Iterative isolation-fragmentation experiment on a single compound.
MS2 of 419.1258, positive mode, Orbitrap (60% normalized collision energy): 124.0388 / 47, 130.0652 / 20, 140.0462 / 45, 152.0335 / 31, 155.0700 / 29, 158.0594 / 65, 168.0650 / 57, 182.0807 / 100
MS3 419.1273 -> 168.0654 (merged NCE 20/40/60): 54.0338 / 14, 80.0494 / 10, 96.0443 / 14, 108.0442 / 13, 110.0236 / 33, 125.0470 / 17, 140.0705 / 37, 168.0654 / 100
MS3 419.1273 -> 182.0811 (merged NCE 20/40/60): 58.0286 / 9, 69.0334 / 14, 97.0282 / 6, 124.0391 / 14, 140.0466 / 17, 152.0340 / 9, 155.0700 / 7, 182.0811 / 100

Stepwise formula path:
C20H23N2O6S+ -(C12H13NO3S)-> C8H10NO3+
C20H23N2O6S+ -(C11H11NO3S)-> C9H12NO3+
Ionization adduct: [M+H]+. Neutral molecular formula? C20H22N2O6S. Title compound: 4-(3,5-DIMETHYL-1,2-OXAZOL-4-YL)-N-(3,4,5-TRIMETHOXYPHENYL)BENZENE-1-SULFONAMIDE. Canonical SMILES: COc1cc(NS(=O)(=O)c2ccc(-c3c(C)noc3C)cc2)cc(OC)c1OC.
